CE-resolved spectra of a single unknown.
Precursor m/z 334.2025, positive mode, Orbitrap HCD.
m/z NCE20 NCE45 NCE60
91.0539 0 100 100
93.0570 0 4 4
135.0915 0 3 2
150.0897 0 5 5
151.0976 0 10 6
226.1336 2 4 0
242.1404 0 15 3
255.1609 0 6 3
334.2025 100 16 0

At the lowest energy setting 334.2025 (C20H24N5+) is the base peak; at the highest, 91.0539 (C7H7+) is.
Q: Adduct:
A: [M+H]+
Q: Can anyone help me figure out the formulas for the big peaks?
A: 242.1404 C13H16N5+, 91.0539 C7H7+
Q: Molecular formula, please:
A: C20H23N5
Q: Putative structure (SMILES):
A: c1ccc(Cn2cnnc2C2CCCN(Cc3ccccn3)C2)cc1
